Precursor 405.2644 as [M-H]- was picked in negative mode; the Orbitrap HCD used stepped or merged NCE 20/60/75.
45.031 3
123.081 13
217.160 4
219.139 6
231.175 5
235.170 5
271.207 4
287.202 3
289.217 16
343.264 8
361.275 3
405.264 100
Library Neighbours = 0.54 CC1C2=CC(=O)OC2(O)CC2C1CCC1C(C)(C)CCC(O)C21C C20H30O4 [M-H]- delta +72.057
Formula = C24H38O5
Fragments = 343.264 C23H35O2-; 289.217 C19H29O2-; 235.170 C15H23O2-; 219.139 C14H19O2-; 123.081 C8H11O-
Smiles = CC(CCC(=O)O)C1CCC2C3C(=O)CC4CC(O)CCC4(C)C3CC(O)C12C
Name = 3alpha,12alpha-Dihydroxy-7-ketocholanic acid
